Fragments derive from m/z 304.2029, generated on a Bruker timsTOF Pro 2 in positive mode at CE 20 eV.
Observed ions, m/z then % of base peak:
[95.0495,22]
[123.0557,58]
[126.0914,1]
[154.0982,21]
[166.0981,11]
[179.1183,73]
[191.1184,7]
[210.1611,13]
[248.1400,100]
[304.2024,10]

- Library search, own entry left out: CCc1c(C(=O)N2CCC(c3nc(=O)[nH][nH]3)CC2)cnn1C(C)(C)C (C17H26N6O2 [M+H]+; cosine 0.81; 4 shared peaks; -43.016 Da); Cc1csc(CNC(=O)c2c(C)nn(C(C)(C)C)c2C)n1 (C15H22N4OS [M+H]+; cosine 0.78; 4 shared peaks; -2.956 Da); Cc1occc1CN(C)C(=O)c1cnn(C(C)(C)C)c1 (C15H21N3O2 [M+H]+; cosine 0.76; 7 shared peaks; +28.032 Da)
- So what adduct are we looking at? [M+H]+
- Possible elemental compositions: C16H30ClNO2 (-2.9 ppm), C17H25N3O2 (+3.1 ppm), C14H29N3O2S (-8.0 ppm), C14H26F5N (-9.6 ppm); 11 CHNOPSFCl formulas within 10 ppm
- Formula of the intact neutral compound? C17H25N3O2
- What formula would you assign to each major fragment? 248.1400 C13H18N3O2+, 179.1183 C10H15N2O+, 123.0557 C6H7N2O+
- Name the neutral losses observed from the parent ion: C4H8 (butene) to 248.1400
- Identify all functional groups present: amide; furan; pyrazole
- Which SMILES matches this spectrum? CCc1c(C(=O)N(C)Cc2ccoc2C)cnn1C(C)(C)C
